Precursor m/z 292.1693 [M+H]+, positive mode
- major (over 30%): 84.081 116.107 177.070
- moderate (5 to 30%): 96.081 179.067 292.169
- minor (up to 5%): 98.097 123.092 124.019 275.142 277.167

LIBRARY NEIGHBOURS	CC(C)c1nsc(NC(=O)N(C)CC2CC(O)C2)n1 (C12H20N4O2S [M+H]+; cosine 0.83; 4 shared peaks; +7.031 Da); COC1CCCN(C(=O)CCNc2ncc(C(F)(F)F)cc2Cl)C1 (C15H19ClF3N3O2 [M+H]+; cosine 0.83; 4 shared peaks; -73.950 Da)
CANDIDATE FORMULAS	C12H25N3O3S (+1.2 ppm), C15H21F4N (+3.5 ppm), C13H18FN7 (+4.3 ppm), C17H22FNO2 (-4.9 ppm), C13H26NO4P (+7.1 ppm); 14 CHNOPSFCl formulas within 10 ppm
FORMULA	C12H25N3O3S
PRECURSOR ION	C12H26N3O3S+
FRAGMENTS	177.070 C6H13N2O2S+; 116.107 C6H14NO+; 98.097 C6H12N+; 96.081 C6H10N+; 84.081 C5H10N+
GROUPS	primary amine; sulfonamide; piperidine; morpholine
SMILES	CC1CN(S(=O)(=O)N2CCCCC2CN)C(C)CO1
INSTRUMENT	Bruker timsTOF Pro 2
COLLISION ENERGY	20/40/60 eV combined
CCS	167.5
